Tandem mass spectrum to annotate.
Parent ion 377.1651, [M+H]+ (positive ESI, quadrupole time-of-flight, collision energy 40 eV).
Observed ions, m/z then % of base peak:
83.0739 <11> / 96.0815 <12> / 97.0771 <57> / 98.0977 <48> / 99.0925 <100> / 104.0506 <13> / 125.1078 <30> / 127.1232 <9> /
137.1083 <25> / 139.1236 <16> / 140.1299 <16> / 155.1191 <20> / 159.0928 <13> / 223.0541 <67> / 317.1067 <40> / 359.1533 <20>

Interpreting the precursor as [M+H]+ gives M = 377.1651 - 1.0073, i.e. 376.1578 Da.
Of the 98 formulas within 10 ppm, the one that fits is C18H24N4O3S (+2.4 ppm, RDBE 9).
Fragment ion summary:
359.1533 C18H23N4O2S+, loss of water (H2O)
317.1067 C15H17N4O2S+, loss of C3H8O
155.1191 C8H15N2O+, loss of C10H10N2O2S
139.1236 C8H15N2+, loss of C10H10N2O3S
137.1083 C8H13N2+, loss of C10H12N2O3S
125.1078 C7H13N2+, loss of C11H12N2O3S
99.0925 C5H11N2+, loss of C13H14N2O3S
98.0977 C6H12N+, loss of C12H13N3O3S
97.0771 C5H9N2+, loss of C13H16N2O3S
Bond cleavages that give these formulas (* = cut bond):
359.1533 *C(CC)CN1CCN(S(=O)(=O)c2cnc(-c3ccccc3)nc2)CC1
317.1067 *CN1CCN(S(=O)(=O)c2cnc(-c3ccccc3)nc2)CC1
155.1191 *N1CCN(CC(O)CC)CC1
139.1236 *C(CC)CN1CCN(*)CC1
Conclusion: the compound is CCC(O)CN1CCN(S(=O)(=O)c2cnc(-c3ccccc3)nc2)CC1, formula C18H24N4O3S.
